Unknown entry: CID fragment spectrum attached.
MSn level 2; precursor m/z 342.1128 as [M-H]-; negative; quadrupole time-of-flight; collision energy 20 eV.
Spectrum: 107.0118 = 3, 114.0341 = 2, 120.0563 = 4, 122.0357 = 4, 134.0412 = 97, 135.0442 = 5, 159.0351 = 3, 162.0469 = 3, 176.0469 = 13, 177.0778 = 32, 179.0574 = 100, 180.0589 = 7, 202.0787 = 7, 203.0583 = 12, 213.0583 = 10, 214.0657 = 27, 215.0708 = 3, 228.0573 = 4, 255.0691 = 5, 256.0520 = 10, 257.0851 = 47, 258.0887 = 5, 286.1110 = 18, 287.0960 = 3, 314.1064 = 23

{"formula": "C15H14FN7O2", "smiles": "CNC(=O)Cn1cc(NC(=O)c2cn(-c3ccc(F)cc3)nn2)cn1"}
